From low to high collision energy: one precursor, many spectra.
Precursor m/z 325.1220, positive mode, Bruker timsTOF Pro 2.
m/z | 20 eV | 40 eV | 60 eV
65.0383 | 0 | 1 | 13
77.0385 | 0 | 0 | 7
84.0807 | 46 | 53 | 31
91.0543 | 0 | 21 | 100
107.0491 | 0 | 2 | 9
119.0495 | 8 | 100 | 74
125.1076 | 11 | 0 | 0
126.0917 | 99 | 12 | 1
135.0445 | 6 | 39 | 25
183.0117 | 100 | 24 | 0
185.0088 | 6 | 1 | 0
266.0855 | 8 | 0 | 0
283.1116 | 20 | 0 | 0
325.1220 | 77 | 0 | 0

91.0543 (C7H7+) becomes the base peak at high energy, while 183.0117 (C8H7O3S+) holds that role at low energy.
1. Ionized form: [M+H]+
2. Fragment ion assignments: 283.1116 C13H19N2O3S+, 183.0117 C8H7O3S+, 126.0917 C7H12NO+, 125.1076 C7H13N2+, 119.0495 C8H7O+, 91.0543 C7H7+, 84.0807 C5H10N+, 65.0383 C5H5+
3. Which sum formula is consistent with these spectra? C15H20N2O4S
4. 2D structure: CC(=O)N1CCC(NS(=O)(=O)c2ccc3c(c2)CCO3)CC1
